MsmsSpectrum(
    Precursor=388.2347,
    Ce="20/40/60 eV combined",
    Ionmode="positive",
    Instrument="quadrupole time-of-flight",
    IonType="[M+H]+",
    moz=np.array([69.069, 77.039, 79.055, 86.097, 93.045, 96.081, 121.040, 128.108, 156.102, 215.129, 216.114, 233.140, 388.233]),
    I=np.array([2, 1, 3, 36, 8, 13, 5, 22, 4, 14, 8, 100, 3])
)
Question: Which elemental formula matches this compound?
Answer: C20H29N5O3
Question: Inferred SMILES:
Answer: CC(=O)NC(C(=O)N1CC2CCC1CN2C(=O)c1cnc(C)cn1)C(C)(C)C
